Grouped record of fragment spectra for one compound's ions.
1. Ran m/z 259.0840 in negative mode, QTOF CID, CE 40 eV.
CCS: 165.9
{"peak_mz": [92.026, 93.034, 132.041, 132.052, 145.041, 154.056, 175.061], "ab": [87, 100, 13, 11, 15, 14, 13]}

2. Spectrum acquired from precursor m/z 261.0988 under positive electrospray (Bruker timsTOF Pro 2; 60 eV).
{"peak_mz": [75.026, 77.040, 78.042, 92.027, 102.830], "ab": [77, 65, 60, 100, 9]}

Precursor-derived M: 260.0913 from 259.0840 as [M-H]-; 260.0915 from 261.0988 as [M+H]+.
{"formula": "C12H12N4O3", "fragments": "from the [M-H]- precursor, 93.034 C6H5O-, 92.026 C4H2N3-", "smiles": "c1c(OCc2nnnn2C2CC2)cccc1C(=O)O", "name": "3-[(1-cyclopropyl-1H-1,2,3,4-tetrazol-5-yl)methoxy]benzoic acid"}
